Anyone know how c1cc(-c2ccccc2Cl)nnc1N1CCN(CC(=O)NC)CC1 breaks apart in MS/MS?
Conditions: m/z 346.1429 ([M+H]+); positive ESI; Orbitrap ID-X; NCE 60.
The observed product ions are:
	232.064 [100%]
	189.021 [31%]
	258.079 [29%]
	206.048 [15%]
	82.065 [13%]
	205.053 [13%]
	66.034 [12%]
	56.049 [11%]
	72.044 [9%]
	80.049 [8%]
	68.049 [8%]
	169.076 [7%]
	230.048 [6%]
	95.060 [6%]
	121.076 [5%]
	218.048 [5%]
	191.037 [4%]
	168.068 [4%]
	139.006 [4%]
	162.010 [4%]
